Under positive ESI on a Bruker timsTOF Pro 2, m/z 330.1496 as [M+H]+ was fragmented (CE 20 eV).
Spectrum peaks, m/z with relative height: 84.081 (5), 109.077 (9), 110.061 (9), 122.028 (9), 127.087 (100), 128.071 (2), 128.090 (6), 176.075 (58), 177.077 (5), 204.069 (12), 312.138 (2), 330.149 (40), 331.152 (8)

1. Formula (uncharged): C14H23N3O4S
2. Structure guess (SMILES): CCS(=O)(=O)N1CCC(c2nc(C3CCOCC3)no2)CC1
